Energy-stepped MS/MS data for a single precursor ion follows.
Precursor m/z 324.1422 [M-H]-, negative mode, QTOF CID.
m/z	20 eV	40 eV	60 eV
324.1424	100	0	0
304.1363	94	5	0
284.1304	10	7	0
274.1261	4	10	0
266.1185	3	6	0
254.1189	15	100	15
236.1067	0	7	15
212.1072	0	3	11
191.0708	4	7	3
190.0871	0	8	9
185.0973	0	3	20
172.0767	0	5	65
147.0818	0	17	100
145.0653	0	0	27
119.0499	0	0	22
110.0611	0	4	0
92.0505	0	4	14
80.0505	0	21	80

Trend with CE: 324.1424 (C17H20F2NO3-) dominant early, 147.0818 (C10H11O-) dominant late.
{"fragments": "304.1363 C17H19FNO3-; 254.1189 C16H16NO2-; 236.1067 C16H14NO-; 212.1072 C14H14NO-; 185.0973 C13H13O-; 172.0767 C11H10NO-; 147.0818 C10H11O-; 145.0653 C10H9O-", "formula": "C17H21F2NO3", "smiles": "c12ccc(C(=O)N3CCC(F)(F)C(CO)C3)c(O)c1CCCC2"}
